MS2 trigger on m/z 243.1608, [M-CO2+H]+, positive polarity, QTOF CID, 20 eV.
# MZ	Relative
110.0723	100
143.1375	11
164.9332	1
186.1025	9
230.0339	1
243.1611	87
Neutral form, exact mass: 286.1430
Which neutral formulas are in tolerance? C15H18N4O2 (+1.3 ppm), C10H21F3N4S (-1.9 ppm), C9H24Cl2N6 (-2.1 ppm), C10H18F4N4O (+5.9 ppm), C8H23N4O5P (+9.6 ppm); 24 CHNOPSFCl formulas within 10 ppm
What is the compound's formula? C15H18N4O2
If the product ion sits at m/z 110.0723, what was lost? C9H11N
Annotated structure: c1ccc2c(c1)CCN(Cc1cn(CC)nn1)C2C(=O)O
